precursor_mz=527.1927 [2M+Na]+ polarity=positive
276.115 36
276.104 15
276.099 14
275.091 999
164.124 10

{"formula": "C14H12N4O", "instrument": "Bruker timsTOF Pro 2", "collision_energy": "60 eV", "ccs": "236.9"}
